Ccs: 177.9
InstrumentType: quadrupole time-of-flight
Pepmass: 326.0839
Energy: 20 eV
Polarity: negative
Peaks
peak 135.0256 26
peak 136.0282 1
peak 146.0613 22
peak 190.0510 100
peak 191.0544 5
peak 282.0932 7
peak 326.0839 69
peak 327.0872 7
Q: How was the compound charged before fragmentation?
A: [M-H]-
Q: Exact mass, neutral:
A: 327.0907
Q: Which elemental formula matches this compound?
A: C18H14FNO4
Q: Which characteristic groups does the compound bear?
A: carboxylic acid, amide, benzene ring, furan, aryl fluoride
Q: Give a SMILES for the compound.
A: Cc1cc(C)c(C(=O)O)cc1NC(=O)c1cc2cccc(F)c2o1
